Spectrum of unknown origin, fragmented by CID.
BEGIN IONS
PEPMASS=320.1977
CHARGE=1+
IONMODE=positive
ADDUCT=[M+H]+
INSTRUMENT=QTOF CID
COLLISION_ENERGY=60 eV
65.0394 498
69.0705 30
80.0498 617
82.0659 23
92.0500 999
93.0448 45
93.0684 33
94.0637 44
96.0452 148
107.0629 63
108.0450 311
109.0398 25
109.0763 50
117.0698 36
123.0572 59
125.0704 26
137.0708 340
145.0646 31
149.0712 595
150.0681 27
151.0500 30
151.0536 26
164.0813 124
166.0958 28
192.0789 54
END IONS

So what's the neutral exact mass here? 319.1896. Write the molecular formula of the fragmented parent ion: C17H26N3O3+. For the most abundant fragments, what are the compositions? 149.0712 C8H9N2O+, 92.0500 C6H6N+, 80.0498 C5H6N+. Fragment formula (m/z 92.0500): C6H6N+. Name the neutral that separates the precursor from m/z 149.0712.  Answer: C9H17NO2. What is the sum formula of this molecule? C17H25N3O3. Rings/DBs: 7. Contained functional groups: amide; pyrimidine. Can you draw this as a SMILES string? CCC(OC1CCCC1)C(=O)N1CCc2c(ncn(C)c2=O)C1.
